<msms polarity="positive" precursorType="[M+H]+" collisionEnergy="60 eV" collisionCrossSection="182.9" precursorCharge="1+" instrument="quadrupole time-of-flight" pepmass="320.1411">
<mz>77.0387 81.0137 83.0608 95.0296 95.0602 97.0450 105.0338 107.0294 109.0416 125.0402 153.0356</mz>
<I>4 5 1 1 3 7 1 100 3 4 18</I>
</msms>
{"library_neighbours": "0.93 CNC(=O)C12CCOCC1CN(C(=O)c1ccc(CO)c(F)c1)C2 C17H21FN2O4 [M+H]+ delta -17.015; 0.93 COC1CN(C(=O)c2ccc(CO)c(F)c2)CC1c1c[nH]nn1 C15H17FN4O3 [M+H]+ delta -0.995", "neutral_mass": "319.1332", "formula": "C16H18FN3O3", "name": "3-fluoro-4-(hydroxymethyl)-N-[(2R,3S)-2-(1-methyl-1H-pyrazol-4-yl)oxolan-3-yl]benzamide", "smiles": "Cn1cc(C2OCCC2NC(=O)c2ccc(CO)c(F)c2)cn1"}
